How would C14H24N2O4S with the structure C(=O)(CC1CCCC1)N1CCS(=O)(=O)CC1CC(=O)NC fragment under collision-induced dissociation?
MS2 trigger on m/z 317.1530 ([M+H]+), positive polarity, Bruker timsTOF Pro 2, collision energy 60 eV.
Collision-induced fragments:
-----
{68.050, 6} "C4H6N+",
{69.057, 3} "C4H7N+",
{74.060, 35} "C3H8NO+",
{83.086, 35} "C6H11+",
{105.047, 2},
{105.997, 17} "C2H4NO2S+",
{134.028, 100} "C4H8NO2S+",
{136.024, 6}
-----
CCS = 176.1
